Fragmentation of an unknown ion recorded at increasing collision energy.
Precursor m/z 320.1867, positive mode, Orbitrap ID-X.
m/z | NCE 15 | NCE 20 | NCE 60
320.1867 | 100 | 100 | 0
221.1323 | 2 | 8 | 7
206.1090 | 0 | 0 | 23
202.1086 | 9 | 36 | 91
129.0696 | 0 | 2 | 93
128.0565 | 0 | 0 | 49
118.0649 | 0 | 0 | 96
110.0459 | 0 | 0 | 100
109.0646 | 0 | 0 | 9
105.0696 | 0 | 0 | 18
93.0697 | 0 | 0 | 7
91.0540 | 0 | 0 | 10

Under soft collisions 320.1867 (C19H22N5+) leads; under hard collisions 110.0459 (C3H4N5+) leads.
1. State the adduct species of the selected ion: [M+H]+
2. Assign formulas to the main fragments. 206.1090 C16H14+, 202.1086 C10H12N5+, 129.0696 C10H9+, 118.0649 C8H8N+, 110.0459 C3H4N5+, 105.0696 C8H9+, 91.0540 C7H7+
3. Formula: C19H21N5
4. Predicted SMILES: Cc1ccc(C2CC(c3cccc(C)c3)n3nc(N)nc3N2)cc1
